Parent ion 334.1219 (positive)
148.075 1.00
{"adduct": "[M+H]+", "candidate_formulas": "C16H19N3O3S (-0.3 ppm), C10H25Cl2N5OS (-3.2 ppm), C9H22ClFN5O3P (+4.0 ppm); 33 CHNOPSFCl formulas within 5 ppm", "formula": "C16H19N3O3S", "fragments": "148.075 C9H10NO+", "groups": "ester, amide, aniline nitrogen, benzene ring, thiazole", "smiles": "CN(C)c1ccc(C(=O)Nc2nc(C)c(C(=O)OCC)s2)cc1", "instrument": "Orbitrap ID-X", "collision_energy": "20% (normalized)"}
